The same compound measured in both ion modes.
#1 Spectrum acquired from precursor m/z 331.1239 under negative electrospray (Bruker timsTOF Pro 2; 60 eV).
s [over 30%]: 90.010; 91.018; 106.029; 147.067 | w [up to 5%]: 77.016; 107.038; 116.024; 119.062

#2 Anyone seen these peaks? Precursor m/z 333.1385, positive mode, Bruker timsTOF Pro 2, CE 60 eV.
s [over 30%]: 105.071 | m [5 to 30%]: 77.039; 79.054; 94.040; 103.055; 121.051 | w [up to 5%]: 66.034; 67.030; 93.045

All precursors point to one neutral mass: 332.1312 from 331.1239 as [M-H]-; 332.1312 from 333.1385 as [M+H]+.
formula: C16H20N4O2S
fragments: from the [M-H]- precursor, 147.067 C7H7N4-; 90.010 C4N3-; 77.016 C4HN2-
smiles: Cc1cccc(CS(=O)(=O)Nc2nn(C(C)(C)C)cc2C#N)c1
name: N-(1-tert-butyl-4-cyano-1H-pyrazol-3-yl)-1-(3-methylphenyl)methanesulfonamide
